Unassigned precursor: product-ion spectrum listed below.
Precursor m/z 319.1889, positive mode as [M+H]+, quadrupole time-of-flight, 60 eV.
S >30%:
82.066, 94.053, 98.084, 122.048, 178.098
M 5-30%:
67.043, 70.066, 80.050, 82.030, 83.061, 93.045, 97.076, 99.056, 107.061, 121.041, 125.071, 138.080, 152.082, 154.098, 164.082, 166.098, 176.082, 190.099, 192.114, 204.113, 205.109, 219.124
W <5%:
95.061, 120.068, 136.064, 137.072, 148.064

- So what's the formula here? C15H22N6O2
- Suggested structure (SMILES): COc1nc(C)nc(N2CCN(C)C(c3nc(C)no3)C2)c1C
